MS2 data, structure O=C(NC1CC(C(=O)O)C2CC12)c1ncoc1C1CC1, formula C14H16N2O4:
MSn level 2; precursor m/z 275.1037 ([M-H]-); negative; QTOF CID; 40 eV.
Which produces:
231.1145 | 3; 166.0501 | 6; 151.0522 | 57; 150.0439 | 14; 149.0346 | 2; 140.0721 | 26; 123.0456 | 8; 122.0483 | 7; 110.0125 | 2; 109.0041 | 4; 108.0459 | 100; 95.0257 | 2; 80.0503 | 8; 78.0356 | 2; 67.0178 | 2; 65.9990 | 5
Collision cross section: 163.3
